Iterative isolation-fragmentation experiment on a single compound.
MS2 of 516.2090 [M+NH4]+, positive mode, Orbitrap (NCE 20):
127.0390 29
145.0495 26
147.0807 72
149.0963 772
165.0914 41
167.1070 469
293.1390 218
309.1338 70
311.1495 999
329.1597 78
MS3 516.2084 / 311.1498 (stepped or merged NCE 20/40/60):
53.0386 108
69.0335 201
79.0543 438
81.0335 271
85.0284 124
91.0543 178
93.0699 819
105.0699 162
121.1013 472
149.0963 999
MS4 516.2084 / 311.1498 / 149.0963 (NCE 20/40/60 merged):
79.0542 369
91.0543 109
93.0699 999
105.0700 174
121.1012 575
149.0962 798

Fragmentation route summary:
C23H34NO12+, minus C7H11NO6 gives C16H23O6+, minus C6H10O5 gives C10H13O+
formula	C23H30O12
class	Hydrolyzable tannins
np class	Shikimates and Phenylpropanoids; Phenolic acids (C6-C1); Gallotannins
smiles	CC(C)(O)C1CC=C(C(=O)OCC2OC(Oc3cc(C(=O)O)cc(O)c3O)C(O)C(O)C2O)CC1
name	cypellocarpin A
reported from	Eucalyptus globulus, Eucalyptus cypellocarpa and others
